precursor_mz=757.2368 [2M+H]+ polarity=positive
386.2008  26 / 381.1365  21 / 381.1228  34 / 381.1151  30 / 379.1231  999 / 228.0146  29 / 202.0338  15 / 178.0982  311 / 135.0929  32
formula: C20H18N4O2S
fragments: 178.0982 C9H12N3O+; 135.0929 C8H11N2+
smiles: O=C(c1ccc(-c2nc3ccccc3s2)o1)N1CCC(c2c[nH]cn2)CC1
name: 2-{5-[4-(1H-imidazol-4-yl)piperidine-1-carbonyl]furan-2-yl}-1,3-benzothiazole
instrument: Bruker timsTOF Pro 2
collision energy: stepped 20/40/60 eV
ccs: 267.0
